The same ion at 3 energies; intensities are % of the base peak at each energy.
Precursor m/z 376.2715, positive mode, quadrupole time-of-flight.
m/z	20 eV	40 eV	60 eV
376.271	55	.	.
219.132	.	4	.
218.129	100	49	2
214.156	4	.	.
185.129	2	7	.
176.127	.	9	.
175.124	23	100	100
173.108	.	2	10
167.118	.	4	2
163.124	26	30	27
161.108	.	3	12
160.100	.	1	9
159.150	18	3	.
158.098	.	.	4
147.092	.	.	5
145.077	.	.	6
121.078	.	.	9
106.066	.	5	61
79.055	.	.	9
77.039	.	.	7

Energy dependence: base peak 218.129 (C12H16N3O+) at low CE -> 175.124 (C11H15N2+) at high CE.
1. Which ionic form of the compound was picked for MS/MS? [M+H]+
2. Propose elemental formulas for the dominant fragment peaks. 218.129 C12H16N3O+, 175.124 C11H15N2+, 173.108 C11H13N2+, 163.124 C10H15N2+, 161.108 C10H13N2+, 159.150 C8H19N2O+, 106.066 C7H8N+
3. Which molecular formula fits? C20H33N5O2
4. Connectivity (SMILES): Cc1ccc(CNC(=O)N2CCN(CCO)C(C)(C)C2)c(N2CCCC2)n1
